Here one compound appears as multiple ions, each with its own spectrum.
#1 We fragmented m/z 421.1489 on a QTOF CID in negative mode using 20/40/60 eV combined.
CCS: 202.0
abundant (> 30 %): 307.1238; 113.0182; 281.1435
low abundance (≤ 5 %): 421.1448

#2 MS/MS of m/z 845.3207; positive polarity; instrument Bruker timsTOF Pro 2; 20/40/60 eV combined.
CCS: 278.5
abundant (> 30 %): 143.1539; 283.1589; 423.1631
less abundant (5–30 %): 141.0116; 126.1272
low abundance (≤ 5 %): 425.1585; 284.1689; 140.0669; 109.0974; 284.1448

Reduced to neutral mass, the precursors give 422.1562 from 421.1489 as [M-H]-, 422.1567 from 845.3207 as [2M+H]+.
{"formula": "C18H26N6O2S2", "fragments": "from the [M-H]- precursor, 307.1238 C14H19N4O2S-, 281.1435 C13H21N4OS-, 113.0182 C4H5N2S-", "smiles": "Cc1csc(NC(=O)NCC2CCCC(CNC(=O)Nc3nc(C)cs3)C2)n1"}
